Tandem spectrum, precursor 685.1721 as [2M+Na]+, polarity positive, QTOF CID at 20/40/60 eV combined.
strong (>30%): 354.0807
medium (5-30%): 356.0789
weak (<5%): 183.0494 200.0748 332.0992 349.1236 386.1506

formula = C14H21NO4S2
fragments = 354.0807 C14H21NNaO4S2+
smiles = CCCc1ccc(S(=O)(=O)NC2(C)CCS(=O)(=O)C2)cc1
